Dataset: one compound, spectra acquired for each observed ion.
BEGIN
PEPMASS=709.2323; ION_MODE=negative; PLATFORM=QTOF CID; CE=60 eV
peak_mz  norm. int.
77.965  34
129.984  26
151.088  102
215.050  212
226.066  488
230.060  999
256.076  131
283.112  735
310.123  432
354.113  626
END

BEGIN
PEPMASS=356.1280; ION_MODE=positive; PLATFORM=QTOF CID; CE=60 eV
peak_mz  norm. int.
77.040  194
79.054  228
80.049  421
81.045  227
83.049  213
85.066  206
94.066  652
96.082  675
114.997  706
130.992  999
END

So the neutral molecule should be 355.1198 from 709.2323 as [2M-H]-, 355.1207 from 356.1280 as [M+H]+.
Formula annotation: C15H21N3O5S. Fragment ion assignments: from the [M+H]+ precursor, 130.992 C3H3N2O2S+; 114.997 C3H3N2OS+; 96.082 C6H10N+; 94.066 C6H8N+; 80.049 C5H6N+. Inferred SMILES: O1CCC(n2cc(S(=O)(=O)N3CC4CC3(C(=O)O)C4C)cn2)CC1.
